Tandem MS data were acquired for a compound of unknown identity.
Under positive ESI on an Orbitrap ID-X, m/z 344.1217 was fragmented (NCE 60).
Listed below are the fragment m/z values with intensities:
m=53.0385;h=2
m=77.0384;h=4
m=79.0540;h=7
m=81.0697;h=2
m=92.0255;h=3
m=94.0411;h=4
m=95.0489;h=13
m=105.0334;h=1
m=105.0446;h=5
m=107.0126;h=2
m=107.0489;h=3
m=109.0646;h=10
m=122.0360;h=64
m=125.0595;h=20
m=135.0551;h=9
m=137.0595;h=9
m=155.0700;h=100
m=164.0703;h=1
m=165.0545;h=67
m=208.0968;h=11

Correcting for [M+H]+, the parent compound comes out at 344.1217 - 1.0073 = 343.1144 Da.
39 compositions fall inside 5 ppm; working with C15H16F3N3O3 (+0.1 ppm; RDBE 8).
Which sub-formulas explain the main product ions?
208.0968 C11H14NO3+, loss of C4H3F3N2
165.0545 C9H9O3+, loss of C6H8F3N3
137.0595 C8H9O2+, loss of C7H8F3N3O
125.0595 C7H9O2+, loss of C8H8F3N3O
109.0646 C7H9O+, loss of C8H8F3N3O2
95.0489 C6H7O+, loss of C9H10F3N3O2
79.0540 C6H7+, loss of C9H10F3N3O3
Output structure c1(C(F)(F)F)ccn(CCNC(=O)c2cc(OC)cc(OC)c2)n1, formula C15H16F3N3O3.
